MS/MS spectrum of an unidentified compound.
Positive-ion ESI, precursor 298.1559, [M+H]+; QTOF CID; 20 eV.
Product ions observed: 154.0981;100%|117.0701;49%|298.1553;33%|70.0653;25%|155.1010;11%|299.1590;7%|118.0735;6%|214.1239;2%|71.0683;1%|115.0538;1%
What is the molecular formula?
C17H19N3O2
Tentative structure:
Cc1nc(C2CCCN2C(=O)C2CCc3ccccc32)no1
